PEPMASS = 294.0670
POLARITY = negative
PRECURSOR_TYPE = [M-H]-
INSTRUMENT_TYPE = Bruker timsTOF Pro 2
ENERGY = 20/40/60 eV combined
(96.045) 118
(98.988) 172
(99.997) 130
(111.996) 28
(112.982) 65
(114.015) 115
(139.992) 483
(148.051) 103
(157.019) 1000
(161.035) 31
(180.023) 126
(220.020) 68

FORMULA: C11H13N5O3S
SMILES: CNC(=O)NC(=O)CSc1nncn1Cc1ccco1
